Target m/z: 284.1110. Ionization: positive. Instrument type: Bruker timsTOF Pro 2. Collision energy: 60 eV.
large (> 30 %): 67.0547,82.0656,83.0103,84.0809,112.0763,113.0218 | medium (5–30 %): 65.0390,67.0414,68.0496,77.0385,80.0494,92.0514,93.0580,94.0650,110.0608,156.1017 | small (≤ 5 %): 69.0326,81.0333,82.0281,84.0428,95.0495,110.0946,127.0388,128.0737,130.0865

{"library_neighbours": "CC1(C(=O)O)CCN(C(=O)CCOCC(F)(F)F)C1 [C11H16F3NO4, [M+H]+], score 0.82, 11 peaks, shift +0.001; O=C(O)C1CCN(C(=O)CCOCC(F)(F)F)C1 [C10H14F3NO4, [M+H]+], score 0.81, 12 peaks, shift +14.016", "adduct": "[M+H]+", "candidate_formulas": "C11H16F3NO4 (+2.1 ppm), C8H18ClN5O4 (-3.6 ppm), C11H19F2NO3S (-5.8 ppm), C14H15F2NO3 (+6.1 ppm); 23 CHNOPSFCl formulas within 10 ppm", "formula": "C11H16F3NO4", "smiles": "C1CN(C(=O)CCOCC(F)(F)F)CCC1C(=O)O"}
